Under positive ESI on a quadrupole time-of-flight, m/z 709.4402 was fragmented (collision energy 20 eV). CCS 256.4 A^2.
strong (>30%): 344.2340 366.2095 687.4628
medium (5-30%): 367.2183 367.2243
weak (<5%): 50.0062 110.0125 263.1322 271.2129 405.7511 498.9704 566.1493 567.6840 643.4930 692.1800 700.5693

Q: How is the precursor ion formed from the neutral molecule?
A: [2M+Na]+
Q: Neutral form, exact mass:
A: 343.2260
Q: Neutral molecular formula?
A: C20H29N3O2
Q: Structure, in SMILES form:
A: c1cc(C2CCCCC2)ccc1CCNC(=O)N1CCNC(=O)CC1
Q: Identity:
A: N-[2-(4-cyclohexylphenyl)ethyl]-5-oxo-1,4-diazepane-1-carboxamide
